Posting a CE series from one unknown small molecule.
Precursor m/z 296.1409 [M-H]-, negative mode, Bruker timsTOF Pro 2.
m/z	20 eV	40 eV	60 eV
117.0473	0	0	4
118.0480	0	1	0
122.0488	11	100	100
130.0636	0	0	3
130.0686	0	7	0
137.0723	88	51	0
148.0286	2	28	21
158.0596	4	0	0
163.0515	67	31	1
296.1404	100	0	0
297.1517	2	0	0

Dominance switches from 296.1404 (C17H18N3O2-) to 122.0488 (C6H6N2O-) across the collision energy range.
Formula: C17H19N3O2
Smiles: Cc1cc(=O)n(C)cc1NC(=O)N1CCc2ccccc2C1
